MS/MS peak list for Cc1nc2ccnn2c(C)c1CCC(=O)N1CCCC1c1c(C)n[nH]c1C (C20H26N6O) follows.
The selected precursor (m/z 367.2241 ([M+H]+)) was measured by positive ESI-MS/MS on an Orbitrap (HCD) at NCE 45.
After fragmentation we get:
70.065 49 C4H8N+
108.081 2 C7H10N+
137.107 2 C8H13N2+
149.107 49 C9H13N2+
160.087 53 C9H10N3+
166.134 13 C9H16N3+
202.098 100 C11H12N3O+
271.156 2 C15H19N4O+
367.224 3 C20H27N6O+
